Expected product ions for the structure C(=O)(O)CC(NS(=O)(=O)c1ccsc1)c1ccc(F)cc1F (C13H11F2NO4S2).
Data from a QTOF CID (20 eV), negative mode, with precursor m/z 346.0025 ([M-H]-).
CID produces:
137.041: 0.20 (C8H6FO-), 146.958: 0.09 (C4H3O2S2-), 161.969: 1.00 (C4H4NO2S2-), 283.986: 0.39, 325.996: 0.07 (C13H9FNO4S2-), 346.002: 0.23 (C13H10F2NO4S2-)
Collision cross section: 178.7
